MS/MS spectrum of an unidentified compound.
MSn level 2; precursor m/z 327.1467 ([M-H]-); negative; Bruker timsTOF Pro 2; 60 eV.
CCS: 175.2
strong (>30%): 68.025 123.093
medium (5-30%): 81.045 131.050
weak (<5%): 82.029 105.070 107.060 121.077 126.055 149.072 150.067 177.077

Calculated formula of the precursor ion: C17H19N4O3-. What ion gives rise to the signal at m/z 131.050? C9H7O-. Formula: C17H20N4O3. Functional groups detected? carboxylic acid, amide, benzene ring. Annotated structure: Cc1ccccc1CC(=O)NC1CC(C(=O)O)CC1n1ccnn1. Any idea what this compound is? (3R,4S)-3-[2-(2-methylphenyl)acetamido]-4-(1H-1,2,3-triazol-1-yl)cyclopentane-1-carboxylic acid.
